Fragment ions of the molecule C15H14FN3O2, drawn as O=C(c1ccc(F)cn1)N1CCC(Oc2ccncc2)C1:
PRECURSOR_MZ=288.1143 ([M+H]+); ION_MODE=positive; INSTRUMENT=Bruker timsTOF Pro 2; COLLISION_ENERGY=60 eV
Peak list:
75.011 (2.8); 76.019 (16.0); 96.025 (100.0) C5H3FN+
96.045 (24.6) C5H6NO+
